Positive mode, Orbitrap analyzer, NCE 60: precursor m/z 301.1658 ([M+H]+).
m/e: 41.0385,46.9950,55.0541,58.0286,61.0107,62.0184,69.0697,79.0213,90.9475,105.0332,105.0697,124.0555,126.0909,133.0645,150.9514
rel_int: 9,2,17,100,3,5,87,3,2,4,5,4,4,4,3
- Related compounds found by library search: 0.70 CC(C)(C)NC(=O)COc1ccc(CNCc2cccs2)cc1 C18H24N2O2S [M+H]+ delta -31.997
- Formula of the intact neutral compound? C16H20N4O2
- Assign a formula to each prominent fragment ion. 126.0909 C7H12NO+; 69.0697 C5H9+; 58.0286 C2H4NO+; 55.0541 C4H7+; 41.0385 C3H5+
- Output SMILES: CN(C(=O)NCc1noc(-c2ccccc2)n1)C1CCCC1
